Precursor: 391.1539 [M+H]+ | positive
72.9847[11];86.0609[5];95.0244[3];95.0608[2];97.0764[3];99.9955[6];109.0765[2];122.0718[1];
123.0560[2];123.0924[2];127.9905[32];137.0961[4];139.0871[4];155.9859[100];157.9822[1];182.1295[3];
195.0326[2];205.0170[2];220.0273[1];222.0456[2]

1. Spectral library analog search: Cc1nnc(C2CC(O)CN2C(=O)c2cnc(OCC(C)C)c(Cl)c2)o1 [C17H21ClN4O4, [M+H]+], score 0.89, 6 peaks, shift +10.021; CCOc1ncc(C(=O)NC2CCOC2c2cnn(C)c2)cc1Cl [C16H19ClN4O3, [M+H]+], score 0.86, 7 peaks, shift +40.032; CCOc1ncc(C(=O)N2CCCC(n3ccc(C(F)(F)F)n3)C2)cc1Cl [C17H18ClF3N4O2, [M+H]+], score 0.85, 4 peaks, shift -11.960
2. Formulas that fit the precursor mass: C19H23ClN4O3 (+1.9 ppm), C25H26S2 (-2.5 ppm), C13H25ClF2N4O5 (-3.9 ppm), C16H23FN2O8 (+7.1 ppm); 135 CHNOPSFCl formulas within 10 ppm
3. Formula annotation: C19H23ClN4O3
4. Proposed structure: CCn1cc(C2CN(C(=O)c3cnc(OCC4CC4)c(Cl)c3)CCO2)cn1
5. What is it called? 4-[5-chloro-6-(cyclopropylmethoxy)pyridine-3-carbonyl]-2-(1-ethyl-1H-pyrazol-4-yl)morpholine
6. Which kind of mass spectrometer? Bruker timsTOF Pro 2
7. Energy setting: 60 eV
8. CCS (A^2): 204.5
